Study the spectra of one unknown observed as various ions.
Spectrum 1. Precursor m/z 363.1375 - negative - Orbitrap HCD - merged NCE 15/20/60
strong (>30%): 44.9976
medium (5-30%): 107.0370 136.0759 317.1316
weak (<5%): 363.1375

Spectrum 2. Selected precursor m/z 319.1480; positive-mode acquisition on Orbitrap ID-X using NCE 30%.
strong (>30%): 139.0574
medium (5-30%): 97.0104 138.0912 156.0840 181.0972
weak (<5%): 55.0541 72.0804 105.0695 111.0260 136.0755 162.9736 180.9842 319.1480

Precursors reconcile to 318.1393 from 363.1375 as [M+HCOO]-, 318.1407 from 319.1480 as [M+H]+.
Neutral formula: C17H22N2O2S. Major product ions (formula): from the [M+H]+ precursor, 181.0972 C9H13N2O2+, 156.0840 C8H14NS+, 139.0574 C8H11S+, 138.0912 C8H12NO+. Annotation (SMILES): CCOc1ccc(NC(=O)NCC(C)(C)c2ccsc2)cc1.
